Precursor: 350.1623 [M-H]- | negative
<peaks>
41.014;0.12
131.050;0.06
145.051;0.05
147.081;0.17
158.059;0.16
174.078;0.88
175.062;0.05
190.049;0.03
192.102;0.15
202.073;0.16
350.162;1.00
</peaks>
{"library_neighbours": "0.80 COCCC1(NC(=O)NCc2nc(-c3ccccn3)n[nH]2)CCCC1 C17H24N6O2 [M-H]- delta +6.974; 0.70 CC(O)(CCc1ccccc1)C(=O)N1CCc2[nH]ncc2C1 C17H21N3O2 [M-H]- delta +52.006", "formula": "C19H21N5O2", "smiles": "CC(O)(CCc1ccccc1)C(=O)NCc1nc(-c2ccccn2)n[nH]1", "instrument": "Orbitrap ID-X", "collision_energy": "merged NCE 20/30/45/60"}
